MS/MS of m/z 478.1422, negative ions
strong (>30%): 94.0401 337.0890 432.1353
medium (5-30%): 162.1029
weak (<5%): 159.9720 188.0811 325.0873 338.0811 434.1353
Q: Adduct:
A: [M+HCOO]-
Q: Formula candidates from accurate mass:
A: C21H25Cl2N5O (+0.9 ppm), C14H21F2N9O3S (-3.7 ppm), C19H26F3N3OS2 (-6.8 ppm), C14H23F4N5O4S (+7.6 ppm); 194 CHNOPSFCl formulas within 10 ppm
Q: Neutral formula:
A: C21H25Cl2N5O
Q: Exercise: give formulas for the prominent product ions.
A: 432.1353 C21H24Cl2N5O-, 337.0890 C17H19Cl2N2O-, 162.1029 C9H12N3-, 159.9720 C6H4Cl2N-, 94.0401 C4H4N3-
Q: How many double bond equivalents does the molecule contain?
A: 11
Q: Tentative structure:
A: O=C(NC1CCCN(c2ccc(Cl)cc2Cl)C1)C1CCN(c2cnccn2)CC1
Q: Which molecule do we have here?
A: N-[1-(2,4-dichlorophenyl)piperidin-3-yl]-1-(pyrazin-2-yl)piperidine-4-carboxamide
Q: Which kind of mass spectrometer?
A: Bruker timsTOF Pro 2
Q: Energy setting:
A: 40 eV
Q: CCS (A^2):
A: 232.3
